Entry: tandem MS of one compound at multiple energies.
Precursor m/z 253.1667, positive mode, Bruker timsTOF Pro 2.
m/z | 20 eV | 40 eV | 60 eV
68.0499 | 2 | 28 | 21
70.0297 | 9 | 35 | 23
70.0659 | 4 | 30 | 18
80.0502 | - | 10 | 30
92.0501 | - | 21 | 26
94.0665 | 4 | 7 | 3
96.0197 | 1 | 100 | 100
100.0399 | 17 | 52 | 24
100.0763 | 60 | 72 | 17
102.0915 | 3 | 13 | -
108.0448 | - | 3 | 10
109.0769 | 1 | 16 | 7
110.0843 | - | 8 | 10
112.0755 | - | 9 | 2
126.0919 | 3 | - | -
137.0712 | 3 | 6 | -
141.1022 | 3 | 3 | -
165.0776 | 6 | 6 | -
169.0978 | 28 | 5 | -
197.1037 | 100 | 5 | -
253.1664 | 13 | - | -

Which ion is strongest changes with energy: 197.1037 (C8H13N4O2+) at the low end, 96.0197 (C3H2N3O+) at the high end.
Adduct	[M+H]+
Fragments	197.1037 C8H13N4O2+, 109.0769 C6H9N2+, 108.0448 C6H6NO+, 102.0915 C5H12NO+, 100.0763 C5H10NO+, 100.0399 C4H6NO2+, 96.0197 C3H2N3O+, 80.0502 C5H6N+
Formula	C12H20N4O2
Smiles	COC1CCN(C(=O)c2cn(C(C)(C)C)nn2)C1
